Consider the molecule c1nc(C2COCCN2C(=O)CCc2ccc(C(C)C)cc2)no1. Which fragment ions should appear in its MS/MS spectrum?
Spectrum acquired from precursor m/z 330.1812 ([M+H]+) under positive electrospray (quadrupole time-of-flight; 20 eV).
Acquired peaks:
strong (>30%): 86.060 133.065 156.077
medium (5-30%): 330.181
weak (<5%): 133.102
Collision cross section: 180.5
